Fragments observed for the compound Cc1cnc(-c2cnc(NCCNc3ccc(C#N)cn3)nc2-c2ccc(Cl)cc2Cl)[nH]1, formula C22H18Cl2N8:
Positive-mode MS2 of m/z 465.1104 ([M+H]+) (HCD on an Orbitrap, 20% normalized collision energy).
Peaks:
strong (>30%): 146.071 465.111
medium (5-30%): 310.086
weak (<5%): 203.118 284.070 320.047 429.134
